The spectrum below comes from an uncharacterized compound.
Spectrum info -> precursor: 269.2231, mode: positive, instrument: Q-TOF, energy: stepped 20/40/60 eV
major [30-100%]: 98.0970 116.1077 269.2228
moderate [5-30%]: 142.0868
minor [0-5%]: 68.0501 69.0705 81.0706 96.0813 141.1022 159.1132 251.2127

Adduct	[M+H]+
Formula	C15H28N2O2
Smiles	CC(O)C1CCN(C(=O)NC2CCC(C)(C)CC2)C1
